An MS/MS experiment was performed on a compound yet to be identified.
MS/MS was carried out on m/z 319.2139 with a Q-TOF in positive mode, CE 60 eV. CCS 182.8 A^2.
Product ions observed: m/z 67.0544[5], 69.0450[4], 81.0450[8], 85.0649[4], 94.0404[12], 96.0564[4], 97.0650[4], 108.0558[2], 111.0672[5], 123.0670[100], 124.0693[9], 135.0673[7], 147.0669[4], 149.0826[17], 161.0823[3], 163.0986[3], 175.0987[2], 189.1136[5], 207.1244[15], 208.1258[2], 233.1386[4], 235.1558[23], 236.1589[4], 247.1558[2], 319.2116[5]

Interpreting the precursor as [M+H]+ gives M = 319.2139 - 1.0073, i.e. 318.2066 Da.
Accurate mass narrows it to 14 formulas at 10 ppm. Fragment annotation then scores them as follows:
C15H31N2O3P -1.9 ppm, 94%
C16H31ClN2O2 -2.5 ppm, 89%
C17H26N4O2 +3.3 ppm, 94%
C10H23FN10O +8.1 ppm, 81%
Equal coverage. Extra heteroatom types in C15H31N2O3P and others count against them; C17H26N4O2 stands (+3.3 ppm, RDBE 7).
Fragment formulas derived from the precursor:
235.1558 C12H19N4O+, loss of C5H8O
207.1244 C10H15N4O+, loss of C7H12O
189.1136 C10H13N4+, loss of C7H14O2
149.0826 C7H9N4+, loss of C10H18O2
135.0673 C6H7N4+, loss of C11H20O2
123.0670 C5H7N4+, loss of C12H20O2
94.0404 C4H4N3+, loss of C13H23NO2
81.0450 C4H5N2+, loss of C13H22N2O2
67.0544 C5H7+, loss of C12H20N4O2
Fragmentation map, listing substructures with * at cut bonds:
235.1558 *Nc1ccnc(N2CCC3OCCCC3C2)n1
94.0404 *Nc1ccnc(*)n1
81.0450 *c1ccnc(*)n1
Everything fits c1cc(NC2CCCOC2)nc(N2CCC3OCCCC3C2)n1, a C17H26N4O2 molecule.
